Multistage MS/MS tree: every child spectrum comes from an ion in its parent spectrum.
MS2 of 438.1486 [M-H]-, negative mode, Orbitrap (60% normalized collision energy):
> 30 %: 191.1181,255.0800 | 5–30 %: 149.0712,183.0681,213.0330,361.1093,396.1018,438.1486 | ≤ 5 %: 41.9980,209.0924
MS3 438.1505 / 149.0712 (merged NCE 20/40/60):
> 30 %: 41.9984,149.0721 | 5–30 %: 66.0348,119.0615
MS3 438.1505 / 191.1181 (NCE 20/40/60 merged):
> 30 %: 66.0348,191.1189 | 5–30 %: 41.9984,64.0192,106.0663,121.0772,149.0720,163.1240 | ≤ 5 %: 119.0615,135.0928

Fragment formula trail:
C23H24N3O4S-, minus C15H15NO3S gives C8H9N2O-
C23H24N3O4S-, minus C12H9NO3S gives C11H15N2O-
Question: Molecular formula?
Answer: C23H25N3O4S
Question: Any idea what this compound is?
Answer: 1-OXO-N-(4-PHENOXYPHENYL)-2-(PROPAN-2-YL)-1H,2H,3H,4H,5H-PYRROLO[1,2-A][1,4]DIAZEPINE-8-SULFONAMIDE
Question: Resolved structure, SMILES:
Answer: CC(C)N1CCCn2cc(S(=O)(=O)Nc3ccc(Oc4ccccc4)cc3)cc2C1=O
